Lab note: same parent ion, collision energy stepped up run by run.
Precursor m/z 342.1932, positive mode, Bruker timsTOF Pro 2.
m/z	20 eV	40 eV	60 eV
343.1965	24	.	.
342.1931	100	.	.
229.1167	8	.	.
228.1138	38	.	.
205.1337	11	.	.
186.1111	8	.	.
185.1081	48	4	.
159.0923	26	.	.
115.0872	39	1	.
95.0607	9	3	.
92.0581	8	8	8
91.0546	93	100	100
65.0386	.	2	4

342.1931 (C18H24N5O2+) dominates at low energy and 91.0546 (C7H7+) at high energy.
adduct: [M+H]+
fragments: 228.1138 C13H14N3O+, 185.1081 C12H13N2+, 159.0923 C10H11N2+, 115.0872 C5H11N2O+, 91.0546 C7H7+
formula: C18H23N5O2
smiles: CCN1CN(C(=O)NC(C)c2cnn(Cc3ccccc3)c2)CC1=O
